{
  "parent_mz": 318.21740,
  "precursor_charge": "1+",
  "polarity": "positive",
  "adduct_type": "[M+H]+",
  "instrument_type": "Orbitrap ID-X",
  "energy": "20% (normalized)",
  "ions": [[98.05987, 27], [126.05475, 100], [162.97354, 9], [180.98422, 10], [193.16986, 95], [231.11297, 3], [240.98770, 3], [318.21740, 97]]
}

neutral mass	317.2103
candidate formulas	C8H25F2N9O2 (+0.6 ppm), C18H27N3O2 (-0.6 ppm), C13H28ClN7 (+2.1 ppm), C11H27N9S (-2.8 ppm), C11H24FN9O (+4.2 ppm); 7 CHNOPSFCl formulas within 5 ppm
formula	C18H27N3O2
smiles	O=C1CCCN1CC(=O)N1N=C2CCCCC2C12CCCCC2
